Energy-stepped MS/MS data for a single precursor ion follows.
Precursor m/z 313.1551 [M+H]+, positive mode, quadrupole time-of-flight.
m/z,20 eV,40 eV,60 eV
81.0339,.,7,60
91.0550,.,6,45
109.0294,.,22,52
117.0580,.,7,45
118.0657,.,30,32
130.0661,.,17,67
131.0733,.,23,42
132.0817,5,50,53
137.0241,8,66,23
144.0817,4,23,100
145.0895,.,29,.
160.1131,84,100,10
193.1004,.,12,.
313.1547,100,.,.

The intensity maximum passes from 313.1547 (C18H21N2O3+) at low energy to 144.0817 (C10H10N+) at high energy.
- Formula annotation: C18H20N2O3
- Propose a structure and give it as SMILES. CN1CCC(CNC(=O)c2cc(O)cc(O)c2)c2ccccc21
- Library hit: 3,5-dihydroxy-N-[(1-methyl-1,2,3,4-tetrahydroquinolin-4-yl)methyl]benzamide
